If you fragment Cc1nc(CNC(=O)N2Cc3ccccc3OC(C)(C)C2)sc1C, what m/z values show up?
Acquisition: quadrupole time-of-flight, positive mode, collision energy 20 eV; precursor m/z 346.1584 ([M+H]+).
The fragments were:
MZ	169.044	178.123	346.160	126.038	107.050
intensity	100.0	54.3	27.5	16.5	4.3
label	C7H9N2OS+	C11H16NO+	C18H24N3O2S+	C6H8NS+	C7H7O+
CCS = 181.2
